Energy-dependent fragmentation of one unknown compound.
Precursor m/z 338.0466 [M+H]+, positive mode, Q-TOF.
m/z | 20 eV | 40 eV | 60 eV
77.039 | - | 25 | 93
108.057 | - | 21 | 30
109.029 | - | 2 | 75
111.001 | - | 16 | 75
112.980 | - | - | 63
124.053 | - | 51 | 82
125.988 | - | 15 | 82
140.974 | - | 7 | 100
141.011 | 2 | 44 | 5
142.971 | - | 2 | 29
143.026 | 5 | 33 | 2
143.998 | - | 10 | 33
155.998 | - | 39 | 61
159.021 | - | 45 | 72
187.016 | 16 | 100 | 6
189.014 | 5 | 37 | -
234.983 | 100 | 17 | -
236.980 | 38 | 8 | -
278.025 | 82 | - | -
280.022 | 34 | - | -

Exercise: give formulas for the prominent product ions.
278.025 C10H13ClNO4S+; 234.983 C8H8ClO4S+; 159.021 C7H8ClO2+; 143.026 C7H8ClO+; 141.011 C7H6ClO+; 111.001 C6H4Cl+; 77.039 C6H5+
Best-fit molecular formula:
C12H16ClNO6S
Structure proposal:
COc1cc(OC)c(S(=O)(=O)N(C)CCC(=O)O)cc1Cl
